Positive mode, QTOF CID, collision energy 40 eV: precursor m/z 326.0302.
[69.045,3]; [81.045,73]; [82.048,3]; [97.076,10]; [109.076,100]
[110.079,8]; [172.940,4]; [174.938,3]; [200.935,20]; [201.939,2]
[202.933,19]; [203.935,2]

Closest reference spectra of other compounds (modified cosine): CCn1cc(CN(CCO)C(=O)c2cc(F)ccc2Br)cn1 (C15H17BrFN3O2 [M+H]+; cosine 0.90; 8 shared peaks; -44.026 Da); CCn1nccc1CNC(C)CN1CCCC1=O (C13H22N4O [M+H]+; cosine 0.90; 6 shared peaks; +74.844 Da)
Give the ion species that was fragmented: [M+H]+
Anyone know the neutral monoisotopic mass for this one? 325.0226
Molecular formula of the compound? C13H13BrFN3O
Deduce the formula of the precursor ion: C13H14BrFN3O+
What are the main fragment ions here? 200.935 C7H3BrFO+; 172.940 C6H3BrF+; 109.076 C6H9N2+; 97.076 C5H9N2+; 81.045 C4H5N2+
Suggested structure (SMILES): CCn1cc(CNC(=O)c2cc(F)cc(Br)c2)cn1
